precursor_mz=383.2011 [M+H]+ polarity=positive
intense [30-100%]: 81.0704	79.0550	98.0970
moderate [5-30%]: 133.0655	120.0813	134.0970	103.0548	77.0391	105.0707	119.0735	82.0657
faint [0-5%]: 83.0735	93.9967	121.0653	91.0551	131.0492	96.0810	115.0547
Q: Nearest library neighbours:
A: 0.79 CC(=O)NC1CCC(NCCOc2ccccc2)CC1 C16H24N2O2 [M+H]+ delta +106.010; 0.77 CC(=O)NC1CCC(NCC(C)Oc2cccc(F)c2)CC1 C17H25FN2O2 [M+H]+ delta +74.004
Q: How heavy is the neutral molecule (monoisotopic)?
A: 382.1926
Q: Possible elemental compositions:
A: C22H29F3S (-1.0 ppm), C17H24F2N6O2 (+2.5 ppm), C19H30N2O4S (+3.1 ppm), C24H30O2S (-7.4 ppm), C13H27FN6O6 (-9.9 ppm); 69 CHNOPSFCl formulas within 10 ppm
Q: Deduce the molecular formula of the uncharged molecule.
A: C19H30N2O4S
Q: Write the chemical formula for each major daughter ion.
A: 134.0970 C9H12N+, 133.0655 C9H9O+, 120.0813 C8H10N+, 103.0548 C8H7+, 98.0970 C6H12N+, 81.0704 C6H9+, 79.0550 C6H7+, 77.0391 C6H5+
Q: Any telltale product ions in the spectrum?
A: 77.0391 = phenyl
Q: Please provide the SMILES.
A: C1(C)(C)C(NC(=O)CCc2ccc(S(=O)(=O)NC)cc2)CC1OC(C)C
Q: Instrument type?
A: Bruker timsTOF Pro 2
Q: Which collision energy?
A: 60 eV
Q: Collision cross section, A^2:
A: 189.2
